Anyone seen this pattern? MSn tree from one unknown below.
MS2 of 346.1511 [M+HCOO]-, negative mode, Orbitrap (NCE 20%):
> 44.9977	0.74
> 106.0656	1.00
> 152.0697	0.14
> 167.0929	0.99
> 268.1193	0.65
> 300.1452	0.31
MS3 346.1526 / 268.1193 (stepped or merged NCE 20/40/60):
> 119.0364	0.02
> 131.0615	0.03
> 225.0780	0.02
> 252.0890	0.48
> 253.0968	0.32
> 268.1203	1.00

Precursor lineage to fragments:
C16H20N5O4-, minus C2H6O3 gives C14H14N5O-
Q: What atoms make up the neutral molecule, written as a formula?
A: C15H19N5O2
Q: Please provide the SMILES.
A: COc1ncc(NC(=O)Nc2cccc(C)c2)c(N(C)C)n1
